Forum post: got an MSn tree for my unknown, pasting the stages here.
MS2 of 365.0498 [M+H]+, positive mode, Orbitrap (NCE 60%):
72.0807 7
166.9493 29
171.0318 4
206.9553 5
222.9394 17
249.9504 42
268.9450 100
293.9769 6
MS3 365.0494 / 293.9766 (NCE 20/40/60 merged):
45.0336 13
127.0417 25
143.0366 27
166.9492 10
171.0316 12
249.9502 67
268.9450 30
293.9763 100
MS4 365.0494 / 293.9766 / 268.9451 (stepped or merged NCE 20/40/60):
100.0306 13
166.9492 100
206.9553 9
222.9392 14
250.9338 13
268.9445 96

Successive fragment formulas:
C16H18BrN2O3+, minus C4H9N gives C12H9BrNO3+
- Anyone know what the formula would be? C16H17BrN2O3
- Structure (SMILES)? CCN1CCN(C(=O)c2cc3cc(Br)ccc3oc2=O)CC1
